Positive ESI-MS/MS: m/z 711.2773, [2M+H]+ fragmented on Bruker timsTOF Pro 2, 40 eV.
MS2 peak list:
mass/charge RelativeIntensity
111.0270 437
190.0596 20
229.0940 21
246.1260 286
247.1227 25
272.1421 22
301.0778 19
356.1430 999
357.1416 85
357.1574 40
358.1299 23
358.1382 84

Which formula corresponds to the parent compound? C19H21N3O2S. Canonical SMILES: C(C)(C)Cn1nc(C(=O)NC(C)c2cccs2)c2ccccc2c1=O.
